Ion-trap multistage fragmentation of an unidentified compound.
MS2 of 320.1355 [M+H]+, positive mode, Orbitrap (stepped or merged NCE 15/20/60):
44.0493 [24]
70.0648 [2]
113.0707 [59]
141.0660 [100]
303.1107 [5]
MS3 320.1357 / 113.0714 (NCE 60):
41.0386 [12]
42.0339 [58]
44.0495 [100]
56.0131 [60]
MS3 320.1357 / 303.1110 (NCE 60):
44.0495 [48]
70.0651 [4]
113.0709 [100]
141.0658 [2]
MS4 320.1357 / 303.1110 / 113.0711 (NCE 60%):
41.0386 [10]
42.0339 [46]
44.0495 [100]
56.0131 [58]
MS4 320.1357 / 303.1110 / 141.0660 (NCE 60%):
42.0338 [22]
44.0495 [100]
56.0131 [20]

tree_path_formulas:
C14H18N5O4+, minus C9H9N3O3 gives C5H9N2O+
C14H18N5O4+, minus H3N gives C14H15N4O4+, minus C9H6N2O3 gives C5H9N2O+
C14H18N5O4+, minus H3N gives C14H15N4O4+, minus C8H6N2O2 gives C6H9N2O2+
FORMULA	C14H17N5O4
SMILES	NC(=O)NC(=O)c1cccc(NC(=O)CN2CCCNC2=O)c1
